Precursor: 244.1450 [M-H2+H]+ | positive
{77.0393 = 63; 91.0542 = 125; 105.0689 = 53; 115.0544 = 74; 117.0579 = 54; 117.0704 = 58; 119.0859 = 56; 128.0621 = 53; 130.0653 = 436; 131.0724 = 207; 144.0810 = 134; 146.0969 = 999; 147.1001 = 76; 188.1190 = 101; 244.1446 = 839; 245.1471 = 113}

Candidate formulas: C14H19N3O (+2.3 ppm), C11H20FN3O2 (-2.4 ppm), C7H16FN9 (+8.6 ppm); 6 CHNOPSFCl formulas within 10 ppm. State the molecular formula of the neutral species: C14H19N3O. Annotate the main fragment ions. 188.1190 C11H14N3+; 146.0969 C10H12N+; 130.0653 C9H8N+; 119.0859 C9H11+; 117.0704 C9H9+; 117.0579 C8H7N+; 115.0544 C9H7+; 77.0393 C6H5+. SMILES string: CCc1nc(CNc2c(C)cc(C)cc2C)no1. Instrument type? Bruker timsTOF Pro 2. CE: 20/40/60 eV combined. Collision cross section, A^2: 156.3.
